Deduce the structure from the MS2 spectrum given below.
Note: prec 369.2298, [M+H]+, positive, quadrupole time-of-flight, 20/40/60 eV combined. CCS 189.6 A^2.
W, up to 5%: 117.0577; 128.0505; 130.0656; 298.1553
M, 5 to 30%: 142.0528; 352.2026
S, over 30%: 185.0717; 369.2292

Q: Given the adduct [M+H]+, what is the neutral mass? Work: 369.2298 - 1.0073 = 368.2225 Da.
We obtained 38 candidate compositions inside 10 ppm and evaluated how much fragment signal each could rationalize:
C12H30FN8O2P +3.2 ppm, 93%
C21H28N4O2 +3.5 ppm, 100%
C16H29ClN8 +5.8 ppm, 93%
Looks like C21H28N4O2 is the answer: fragments fit, +3.5 ppm, RDBE 10.
Main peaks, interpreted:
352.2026 C21H26N3O2+, loss of ammonia (H3N)
185.0717 C11H9N2O+, loss of C10H20N2O
142.0528 C9H6N2+, loss of C12H23N2O2
128.0505 C9H6N+, loss of C12H23N3O2
Structure: Cc1cn(-c2ccccc2)nc1C(=O)N1CCC(C2CC(N)CCO2)CC1 (C21H28N4O2).
